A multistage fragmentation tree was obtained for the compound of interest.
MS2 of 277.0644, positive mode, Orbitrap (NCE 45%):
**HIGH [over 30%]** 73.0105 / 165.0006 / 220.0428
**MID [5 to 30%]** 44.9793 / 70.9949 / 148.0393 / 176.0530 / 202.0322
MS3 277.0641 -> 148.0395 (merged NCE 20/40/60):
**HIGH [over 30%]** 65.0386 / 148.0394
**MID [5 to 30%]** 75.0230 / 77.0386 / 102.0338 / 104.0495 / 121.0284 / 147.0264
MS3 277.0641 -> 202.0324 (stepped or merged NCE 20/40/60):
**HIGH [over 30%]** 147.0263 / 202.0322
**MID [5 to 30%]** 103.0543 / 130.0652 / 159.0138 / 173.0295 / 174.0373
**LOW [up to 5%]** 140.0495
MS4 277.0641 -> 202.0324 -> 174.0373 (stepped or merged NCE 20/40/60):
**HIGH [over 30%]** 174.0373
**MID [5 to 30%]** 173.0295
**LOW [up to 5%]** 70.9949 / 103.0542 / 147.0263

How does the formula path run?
C13H13N2O3S+ -(C2H5NO2)-> C11H8NOS+ -(CO)-> C10H8NS+
Question: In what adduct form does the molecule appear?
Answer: [M+H]+
Question: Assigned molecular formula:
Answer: C13H12N2O3S
Question: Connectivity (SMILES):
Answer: CNC(=O)c1sc(-c2cccc(C(=O)O)c2)nc1C
